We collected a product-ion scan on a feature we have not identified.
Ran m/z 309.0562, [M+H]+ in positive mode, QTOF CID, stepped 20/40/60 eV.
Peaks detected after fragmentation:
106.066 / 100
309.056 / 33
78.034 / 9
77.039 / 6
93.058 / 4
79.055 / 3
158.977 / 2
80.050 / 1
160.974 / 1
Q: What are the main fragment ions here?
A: 106.066 C7H8N+; 93.058 C6H7N+; 78.034 C5H4N+; 77.039 C6H5+
Q: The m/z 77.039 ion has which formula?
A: C6H5+
Q: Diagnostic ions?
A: 77.039 = phenyl
Q: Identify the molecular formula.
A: C15H14Cl2N2O
Q: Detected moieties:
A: amide, benzene ring, pyridine, aryl chloride
Q: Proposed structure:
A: O=C(Cc1c(Cl)cccc1Cl)NCCc1cccnc1
